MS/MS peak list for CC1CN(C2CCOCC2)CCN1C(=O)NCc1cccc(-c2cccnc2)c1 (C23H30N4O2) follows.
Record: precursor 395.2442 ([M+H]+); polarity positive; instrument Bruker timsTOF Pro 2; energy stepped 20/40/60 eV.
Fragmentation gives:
Peak m/z: 98.0852 101.1081 113.1081 185.1664
RA: 24 50 70 999
CCS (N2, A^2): 191.8
